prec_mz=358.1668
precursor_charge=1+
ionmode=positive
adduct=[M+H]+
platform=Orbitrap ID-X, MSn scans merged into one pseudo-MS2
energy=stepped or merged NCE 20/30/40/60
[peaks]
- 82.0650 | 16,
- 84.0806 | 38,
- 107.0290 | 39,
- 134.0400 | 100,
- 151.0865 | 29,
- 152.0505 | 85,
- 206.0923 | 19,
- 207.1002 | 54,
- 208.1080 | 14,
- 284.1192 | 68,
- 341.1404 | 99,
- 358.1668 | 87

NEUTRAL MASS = 357.1601
CANDIDATE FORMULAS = C18H20FN5O2 (-1.6 ppm), C12H28ClN5O3S (-1.7 ppm), C11H25F2N7S2 (+4.0 ppm); 28 CHNOPSFCl formulas within 5 ppm
FORMULA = C18H20FN5O2
DIAGNOSTIC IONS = 84.0806 = tetrahydropyridinium (piperidine type)
CLASS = Benzene and substituted derivatives / Benzonitriles
SMILES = Cn1c(=O)cc(N2CCCC(N)C2)n(Cc2cc(F)ccc2C#N)c1=O
NAME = Trelagliptin
